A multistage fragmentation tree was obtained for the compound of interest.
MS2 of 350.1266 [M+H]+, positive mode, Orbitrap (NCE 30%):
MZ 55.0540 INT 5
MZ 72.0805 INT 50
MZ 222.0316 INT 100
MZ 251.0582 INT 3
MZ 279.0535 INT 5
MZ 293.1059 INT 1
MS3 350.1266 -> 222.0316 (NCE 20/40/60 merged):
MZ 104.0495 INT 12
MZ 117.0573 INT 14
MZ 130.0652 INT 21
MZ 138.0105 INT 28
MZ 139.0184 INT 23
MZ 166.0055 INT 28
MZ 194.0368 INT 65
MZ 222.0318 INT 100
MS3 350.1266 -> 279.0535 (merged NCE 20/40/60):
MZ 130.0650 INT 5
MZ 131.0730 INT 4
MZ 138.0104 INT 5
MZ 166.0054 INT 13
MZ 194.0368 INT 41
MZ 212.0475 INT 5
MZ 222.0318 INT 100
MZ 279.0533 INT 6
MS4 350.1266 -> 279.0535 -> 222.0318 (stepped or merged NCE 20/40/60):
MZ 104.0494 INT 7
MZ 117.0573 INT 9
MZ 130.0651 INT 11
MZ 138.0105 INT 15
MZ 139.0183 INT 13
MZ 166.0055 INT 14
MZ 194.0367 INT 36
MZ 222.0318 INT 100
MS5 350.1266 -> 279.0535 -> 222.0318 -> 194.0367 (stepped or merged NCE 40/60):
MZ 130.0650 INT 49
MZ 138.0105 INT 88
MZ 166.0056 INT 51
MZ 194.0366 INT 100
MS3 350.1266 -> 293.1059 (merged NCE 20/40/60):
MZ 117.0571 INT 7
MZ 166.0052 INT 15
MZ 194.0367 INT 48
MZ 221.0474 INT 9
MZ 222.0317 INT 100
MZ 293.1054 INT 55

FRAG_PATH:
C17H21ClN3O3+ -(C6H12N2O)-> C11H9ClNO2+
C17H21ClN3O3+ -(C4H9N)-> C13H12ClN2O3+ -(C2H3NO)-> C11H9ClNO2+ -(CO)-> C10H9ClNO+
C17H21ClN3O3+ -(C2H3NO)-> C15H18ClN2O2+
Formula: C17H20ClN3O3
Smiles: CC1(C)CNC(=O)CN1C(=O)c1cc(N2CCCC2=O)ccc1Cl
Name: 4-[2-chloro-5-(2-oxopyrrolidin-1-yl)benzoyl]-5,5-dimethylpiperazin-2-one
